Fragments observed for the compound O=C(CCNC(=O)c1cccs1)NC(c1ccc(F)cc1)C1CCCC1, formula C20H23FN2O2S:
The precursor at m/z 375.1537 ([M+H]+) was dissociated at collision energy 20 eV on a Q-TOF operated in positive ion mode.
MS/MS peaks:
81.0698	4
109.0451	52
110.9901	2
140.0170	4
177.1081	100
182.0277	97
184.0246	6
199.0542	42
201.0512	3
375.1539	5
CCS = 196.4
